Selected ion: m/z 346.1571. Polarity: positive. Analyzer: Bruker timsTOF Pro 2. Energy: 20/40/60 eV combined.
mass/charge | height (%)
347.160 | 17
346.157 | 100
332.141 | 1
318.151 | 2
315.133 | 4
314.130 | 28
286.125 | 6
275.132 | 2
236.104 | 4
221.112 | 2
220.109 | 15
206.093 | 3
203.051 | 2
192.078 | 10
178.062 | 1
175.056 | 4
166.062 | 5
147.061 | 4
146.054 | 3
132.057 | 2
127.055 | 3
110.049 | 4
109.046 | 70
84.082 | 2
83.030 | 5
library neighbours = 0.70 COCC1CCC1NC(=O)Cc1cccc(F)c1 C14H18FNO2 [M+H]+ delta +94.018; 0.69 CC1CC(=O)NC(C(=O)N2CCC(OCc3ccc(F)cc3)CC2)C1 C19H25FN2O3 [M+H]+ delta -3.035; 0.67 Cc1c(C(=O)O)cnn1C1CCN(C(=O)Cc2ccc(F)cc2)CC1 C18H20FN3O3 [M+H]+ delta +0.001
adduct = [M+H]+
neutral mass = 345.1489
formula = C18H20FN3O3
smiles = c1cc(C(=O)OC)nnc1N1CCCC(OCc2ccccc2F)C1
